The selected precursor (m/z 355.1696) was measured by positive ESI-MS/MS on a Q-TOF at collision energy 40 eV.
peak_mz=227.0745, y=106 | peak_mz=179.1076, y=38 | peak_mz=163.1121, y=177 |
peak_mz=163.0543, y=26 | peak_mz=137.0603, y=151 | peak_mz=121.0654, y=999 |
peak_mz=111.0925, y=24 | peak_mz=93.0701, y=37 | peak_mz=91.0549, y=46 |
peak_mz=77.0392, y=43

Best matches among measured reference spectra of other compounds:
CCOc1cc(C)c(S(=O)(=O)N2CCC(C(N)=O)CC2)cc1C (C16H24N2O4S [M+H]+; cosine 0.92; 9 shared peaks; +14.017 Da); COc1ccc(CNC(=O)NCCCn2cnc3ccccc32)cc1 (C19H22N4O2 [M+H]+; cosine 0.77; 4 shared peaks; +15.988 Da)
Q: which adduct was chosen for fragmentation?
[M+H]+
Formulas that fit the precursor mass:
C14H27FN2O5S (-0.4 ppm), C17H26N2O4S (+2.8 ppm), C11H27N6O3PS (+5.7 ppm); 61 CHNOPSFCl formulas within 10 ppm
Elemental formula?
C17H26N2O4S
Determine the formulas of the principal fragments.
227.0745 C11H15O3S+; 163.1121 C11H15O+; 121.0654 C8H9O+; 91.0549 C7H7+; 77.0392 C6H5+
What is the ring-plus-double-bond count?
6
Which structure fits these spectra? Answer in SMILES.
CCCOc1cc(C)c(S(=O)(=O)N2CCC(C(N)=O)CC2)cc1C
